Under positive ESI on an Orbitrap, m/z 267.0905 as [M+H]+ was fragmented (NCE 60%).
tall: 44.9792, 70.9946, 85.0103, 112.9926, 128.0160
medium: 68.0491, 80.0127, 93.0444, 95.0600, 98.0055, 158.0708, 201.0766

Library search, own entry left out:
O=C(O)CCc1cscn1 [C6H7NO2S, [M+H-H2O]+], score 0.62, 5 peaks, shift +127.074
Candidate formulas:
C6H15ClN8S (+1.2 ppm), C11H14N4O2S (-2.0 ppm), C9H8F2N8 (-2.9 ppm), C6H14F4N4OS (+2.9 ppm); 14 CHNOPSFCl formulas within 5 ppm
Assigned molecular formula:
C11H14N4O2S
How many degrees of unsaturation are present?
7
Inferred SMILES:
COc1cc(CN(C)c2nccc(CO)n2)sn1
Title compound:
(2-{[(3-methoxy-1,2-thiazol-5-yl)methyl](methyl)amino}pyrimidin-4-yl)methanol
